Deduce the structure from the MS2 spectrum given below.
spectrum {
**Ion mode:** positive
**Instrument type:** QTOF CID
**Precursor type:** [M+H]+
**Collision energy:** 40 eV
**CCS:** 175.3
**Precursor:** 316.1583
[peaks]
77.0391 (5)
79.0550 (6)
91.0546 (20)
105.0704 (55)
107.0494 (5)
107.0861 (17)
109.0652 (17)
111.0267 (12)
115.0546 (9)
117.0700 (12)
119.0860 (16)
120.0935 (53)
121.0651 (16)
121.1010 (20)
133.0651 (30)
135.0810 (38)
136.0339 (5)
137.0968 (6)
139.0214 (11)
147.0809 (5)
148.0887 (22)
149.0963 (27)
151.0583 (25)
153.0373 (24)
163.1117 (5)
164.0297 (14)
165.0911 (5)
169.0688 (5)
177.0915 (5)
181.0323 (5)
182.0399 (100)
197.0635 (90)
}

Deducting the [M+H]+ adduct from the precursor gives 316.1583 - 1.0073 = 315.1510 Da.
10 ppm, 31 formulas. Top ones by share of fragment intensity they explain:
C15H25NO4S +1.9 ppm, 99%
C16H18FN5O +4.7 ppm, 84%
C8H22FN7O3S +6.8 ppm, 72%
No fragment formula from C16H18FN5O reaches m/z 151.0583, yet C15H25NO4S explains it as C9H11S+.
Fragment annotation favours C15H25NO4S, with a +1.9 ppm error and RDBE of 4.
Top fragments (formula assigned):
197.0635 C10H13O2S+, loss of C5H13NO2
182.0399 C9H10O2S+, loss of C6H16NO2
135.0810 C9H11O+, loss of C6H15NO3S
120.0935 C9H12+, loss of C6H14NO4S
105.0704 C8H9+, loss of C7H17NO4S
Each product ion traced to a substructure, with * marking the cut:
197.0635 *c1cc(C)c(C(C)C)cc1S(*)(=O)=O
135.0810 *c1cc(*)c(OCC)cc1C
The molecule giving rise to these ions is CCOc1cc(C)c(C(C)C)cc1S(=O)(=O)NCCCO (C15H25NO4S).
